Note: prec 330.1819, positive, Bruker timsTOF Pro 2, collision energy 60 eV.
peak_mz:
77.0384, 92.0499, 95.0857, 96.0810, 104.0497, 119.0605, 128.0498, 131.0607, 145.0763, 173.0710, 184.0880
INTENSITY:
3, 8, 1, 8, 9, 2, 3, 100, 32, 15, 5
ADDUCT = [M+H]+
NEUTRAL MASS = 329.1739
CANDIDATE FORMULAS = C11H23N9OS (0.0 ppm), C18H23N3O3 (+2.1 ppm), C13H24ClN7O (+4.7 ppm), C13H21F2N7O (-8.9 ppm); 35 CHNOPSFCl formulas within 10 ppm
FORMULA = C18H23N3O3
PRECURSOR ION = C18H24N3O3+
FRAGMENTS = 173.0710 C10H9N2O+; 145.0763 C9H9N2+; 131.0607 C8H7N2+; 104.0497 C7H6N+; 96.0810 C6H10N+
SMILES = O=C(O)CCC1CCCN(C(=O)CCc2nc3ccccc3[nH]2)C1
NAME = 3-{1-[3-(1H-1,3-benzodiazol-2-yl)propanoyl]piperidin-3-yl}propanoic acid
